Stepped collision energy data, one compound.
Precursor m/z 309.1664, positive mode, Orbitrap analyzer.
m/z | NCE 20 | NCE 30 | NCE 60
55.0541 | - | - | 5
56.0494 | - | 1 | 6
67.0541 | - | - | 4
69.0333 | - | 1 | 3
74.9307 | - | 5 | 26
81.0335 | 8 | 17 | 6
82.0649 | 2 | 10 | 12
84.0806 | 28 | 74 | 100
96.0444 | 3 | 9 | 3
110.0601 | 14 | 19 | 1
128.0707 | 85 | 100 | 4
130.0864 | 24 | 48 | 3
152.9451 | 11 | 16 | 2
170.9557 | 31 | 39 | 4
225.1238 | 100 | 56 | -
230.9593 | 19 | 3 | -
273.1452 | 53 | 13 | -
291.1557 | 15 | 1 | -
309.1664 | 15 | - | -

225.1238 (C11H17N2O3+) is most intense at low collision energy but is overtaken by 84.0806 (C5H10N+) at high collision energy.
1. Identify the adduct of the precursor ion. [M+H]+
2. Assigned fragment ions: 291.1557 C12H23N2O6+; 273.1452 C12H21N2O5+; 225.1238 C11H17N2O3+; 130.0864 C6H12NO2+; 128.0707 C6H10NO2+; 110.0601 C6H8NO+; 84.0806 C5H10N+; 82.0649 C5H8N+
3. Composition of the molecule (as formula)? C12H24N2O7
4. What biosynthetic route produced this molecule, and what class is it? Carbohydrates / Aminosugars and aminoglycosides
5. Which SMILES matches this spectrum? NC(CCCCNCC(=O)C(O)C(O)C(O)CO)C(=O)O
6. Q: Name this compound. fructosyl-lysine
7. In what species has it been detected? Escherichia coli
